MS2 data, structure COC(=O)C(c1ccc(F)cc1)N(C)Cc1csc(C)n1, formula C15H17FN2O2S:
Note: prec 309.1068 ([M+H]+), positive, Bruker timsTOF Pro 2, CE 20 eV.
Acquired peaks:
112.022	100
139.056	17 [C8H8FO+]
141.049	9
167.051	30 [C9H8FO2+]
249.086	36 [C13H14FN2S+]
289.101	13 [C15H17N2O2S+]
309.107	69 [C15H18FN2O2S+]
Ion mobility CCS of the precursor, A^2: 167.5
